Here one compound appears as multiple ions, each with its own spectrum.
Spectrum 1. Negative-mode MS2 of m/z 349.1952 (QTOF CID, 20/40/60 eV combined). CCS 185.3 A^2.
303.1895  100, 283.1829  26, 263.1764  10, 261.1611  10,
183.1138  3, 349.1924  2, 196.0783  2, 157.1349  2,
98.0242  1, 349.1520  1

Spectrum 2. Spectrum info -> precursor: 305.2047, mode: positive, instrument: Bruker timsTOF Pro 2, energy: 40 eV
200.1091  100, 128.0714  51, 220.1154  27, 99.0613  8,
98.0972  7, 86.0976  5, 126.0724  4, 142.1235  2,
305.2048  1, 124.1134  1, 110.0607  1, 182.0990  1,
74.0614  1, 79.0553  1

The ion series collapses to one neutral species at 304.1970 from 349.1952 as [M+HCOO]-; 304.1974 from 305.2047 as [M+H]+.
1. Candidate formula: C15H26F2N2O2
2. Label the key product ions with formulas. from the [M+H]+ precursor, 220.1154 C10H16F2NO2+; 200.1091 C10H15FNO2+; 128.0714 C6H10NO2+; 99.0613 C6H8F+; 98.0972 C6H12N+
3. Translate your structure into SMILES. O=C(NC(CO)CN1CCCCC1)C1CCC(F)(F)CC1
